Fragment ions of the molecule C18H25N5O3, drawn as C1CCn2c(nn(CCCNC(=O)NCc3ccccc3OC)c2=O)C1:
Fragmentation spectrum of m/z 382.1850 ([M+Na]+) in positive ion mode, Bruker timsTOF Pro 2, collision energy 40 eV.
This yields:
382.1838:999[C18H25N5NaO3+] 276.1561:21 245.0992:467[C10H14N4NaO2+] 228.0875:193 219.1232:371 175.0678:55
Collision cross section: 188.2
